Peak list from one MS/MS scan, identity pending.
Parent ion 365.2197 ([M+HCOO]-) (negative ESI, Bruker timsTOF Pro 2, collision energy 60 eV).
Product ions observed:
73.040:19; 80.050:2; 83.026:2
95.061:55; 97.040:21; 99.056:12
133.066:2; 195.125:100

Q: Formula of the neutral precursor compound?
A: C17H28N4O2
Q: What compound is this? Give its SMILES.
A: Cc1c(C(C)NC(=O)CNC(=O)CC2CCCCC2)cnn1C
Q: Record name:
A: 2-(2-cyclohexylacetamido)-N-[1-(1,5-dimethyl-1H-pyrazol-4-yl)ethyl]acetamide
